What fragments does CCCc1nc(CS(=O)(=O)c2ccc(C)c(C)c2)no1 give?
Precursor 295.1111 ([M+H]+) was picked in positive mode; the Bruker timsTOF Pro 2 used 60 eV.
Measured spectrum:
m/z (Th):
145.077 146.084 91.055 105.070 77.039 103.055 79.055 131.061
rel_int:
100 62 60 20 14 13 12 12
ion:
- - [C7H7+] [C8H9+] [C6H5+] [C8H7+] - -
CCS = 169.2
